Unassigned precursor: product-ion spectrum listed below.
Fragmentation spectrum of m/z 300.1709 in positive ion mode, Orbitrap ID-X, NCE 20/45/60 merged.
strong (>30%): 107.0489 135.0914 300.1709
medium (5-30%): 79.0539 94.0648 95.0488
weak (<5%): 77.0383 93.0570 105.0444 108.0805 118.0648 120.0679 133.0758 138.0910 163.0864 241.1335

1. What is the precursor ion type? [M+H]+
2. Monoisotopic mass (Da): 299.1634
3. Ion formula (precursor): C17H22N3O2+
4. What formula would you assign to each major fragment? 135.0914 C8H11N2+; 107.0489 C7H7O+; 95.0488 C6H7O+; 94.0648 C6H8N+; 79.0539 C6H7+
5. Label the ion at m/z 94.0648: C6H8N+
6. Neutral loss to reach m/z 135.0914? C9H11NO2
7. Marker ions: 77.0383 = phenyl
8. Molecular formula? C17H21N3O2
9. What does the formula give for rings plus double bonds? 9
10. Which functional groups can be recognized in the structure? amide, phenol, benzene ring, pyrazole
11. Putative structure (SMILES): CN(Cc1cccc(O)c1)C(=O)C1CCc2cnn(C)c2C1
